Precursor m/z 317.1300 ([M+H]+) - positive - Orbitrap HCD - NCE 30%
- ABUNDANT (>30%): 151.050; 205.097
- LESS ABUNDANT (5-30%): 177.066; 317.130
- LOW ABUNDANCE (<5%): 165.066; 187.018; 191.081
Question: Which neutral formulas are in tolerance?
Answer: C10H23ClFN4O2P (-1.2 ppm), C17H17FN2O3 (+1.3 ppm), C12H20F4N2OS (-1.7 ppm), C10H25N2O5PS (+1.7 ppm), C15H19F3N2S (+2.0 ppm); 26 CHNOPSFCl formulas within 5 ppm
Question: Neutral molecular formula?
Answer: C17H17FN2O3
Question: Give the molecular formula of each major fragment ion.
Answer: 205.097 C11H13N2O2+, 177.066 C9H9N2O2+, 151.050 C7H7N2O2+
Question: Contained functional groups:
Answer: carboxylic acid, benzene ring, pyridine, piperidine, aryl fluoride
Question: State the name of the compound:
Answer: 6-[4-(4-fluorophenoxy)piperidin-1-yl]pyridine-3-carboxylic acid
Question: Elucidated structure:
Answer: O=C(O)c1ccc(N2CCC(Oc3ccc(F)cc3)CC2)nc1
